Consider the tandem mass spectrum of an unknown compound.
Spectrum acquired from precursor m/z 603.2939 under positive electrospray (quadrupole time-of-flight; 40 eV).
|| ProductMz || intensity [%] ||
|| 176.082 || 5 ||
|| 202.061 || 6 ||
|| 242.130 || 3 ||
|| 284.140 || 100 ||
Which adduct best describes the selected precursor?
[2M+H]+
Which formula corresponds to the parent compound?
C16H19N3O3
Propose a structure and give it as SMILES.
O=C(CC1(O)CCCC1)Nc1cccc(-n2cc[nH]c2=O)c1
